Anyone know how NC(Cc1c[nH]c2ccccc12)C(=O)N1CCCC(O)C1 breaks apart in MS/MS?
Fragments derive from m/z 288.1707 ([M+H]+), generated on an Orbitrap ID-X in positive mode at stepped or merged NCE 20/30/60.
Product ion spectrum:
+++ (>30%) at m/z 84.0808, 102.0914, 128.0706, 132.0809, 159.0917, 271.1443.
++ (5-30%) at m/z 130.0653, 170.0602.
